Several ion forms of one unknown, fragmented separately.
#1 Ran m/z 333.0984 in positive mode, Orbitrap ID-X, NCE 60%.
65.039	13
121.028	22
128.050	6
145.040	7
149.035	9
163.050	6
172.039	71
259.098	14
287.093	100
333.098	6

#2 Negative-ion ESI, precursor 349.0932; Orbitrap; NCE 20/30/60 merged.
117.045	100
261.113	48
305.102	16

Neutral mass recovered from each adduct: 350.1017 from 333.0984 as [M+H-H2O]+; 350.1005 from 349.0932 as [M-H]-.
{"formula": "C18H14N4O4", "fragments": "from the [M-H]- precursor, 305.102 C17H13N4O2-; 261.113 C16H13N4-", "smiles": "O=C(O)c1cccc(Nc2ccnc(Nc3ccccc3C(=O)O)n2)c1"}
